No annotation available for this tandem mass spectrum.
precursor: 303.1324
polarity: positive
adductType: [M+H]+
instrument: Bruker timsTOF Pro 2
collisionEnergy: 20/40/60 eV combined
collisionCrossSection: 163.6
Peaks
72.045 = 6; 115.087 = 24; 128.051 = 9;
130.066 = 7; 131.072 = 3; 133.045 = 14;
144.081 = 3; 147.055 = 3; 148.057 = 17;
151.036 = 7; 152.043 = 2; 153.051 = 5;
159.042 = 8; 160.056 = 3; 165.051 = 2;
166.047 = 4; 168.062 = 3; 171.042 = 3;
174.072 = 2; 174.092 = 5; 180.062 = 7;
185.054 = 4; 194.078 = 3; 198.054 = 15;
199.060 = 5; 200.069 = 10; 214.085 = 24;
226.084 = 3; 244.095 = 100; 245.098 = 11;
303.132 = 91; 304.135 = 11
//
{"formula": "C14H17F3N2O2", "rdbe": "6", "name": "N-methyl-2-{2-[2-(trifluoromethyl)phenyl]morpholin-4-yl}acetamide", "smiles": "CNC(=O)CN1CCOC(c2ccccc2C(F)(F)F)C1"}
